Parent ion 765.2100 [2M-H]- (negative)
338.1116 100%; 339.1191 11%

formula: C17H16F3N3O4
instrument: Bruker timsTOF Pro 2
collision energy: 40 eV
ccs: 228.5
